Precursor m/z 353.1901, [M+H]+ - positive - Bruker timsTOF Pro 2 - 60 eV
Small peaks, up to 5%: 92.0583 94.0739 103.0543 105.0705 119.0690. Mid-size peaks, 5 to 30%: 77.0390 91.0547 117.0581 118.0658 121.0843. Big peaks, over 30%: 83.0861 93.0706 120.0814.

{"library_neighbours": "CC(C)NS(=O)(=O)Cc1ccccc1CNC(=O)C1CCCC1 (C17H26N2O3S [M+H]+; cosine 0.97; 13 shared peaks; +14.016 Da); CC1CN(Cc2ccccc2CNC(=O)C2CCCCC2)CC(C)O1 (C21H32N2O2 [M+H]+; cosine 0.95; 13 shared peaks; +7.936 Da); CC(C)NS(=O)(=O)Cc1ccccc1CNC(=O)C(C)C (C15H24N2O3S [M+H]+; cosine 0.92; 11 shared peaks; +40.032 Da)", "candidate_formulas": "C15H29FN2O4S (-1.1 ppm), C18H28N2O3S (+2.2 ppm), C15H27ClF2N4O (-3.8 ppm), C16H25FN6S (-4.9 ppm), C19H29O4P (+7.0 ppm); 46 CHNOPSFCl formulas within 10 ppm", "formula": "C18H28N2O3S", "fragments": "120.0814 C8H10N+, 93.0706 C7H9+, 83.0861 C6H11+", "diagnostic_ions": "91.0547 = benzyl/tropylium; 77.0390 = phenyl", "smiles": "CC(C)NS(=O)(=O)Cc1ccccc1CNC(=O)C1CCCCC1", "name": "N-[(2-{[(propan-2-yl)sulfamoyl]methyl}phenyl)methyl]cyclohexanecarboxamide"}
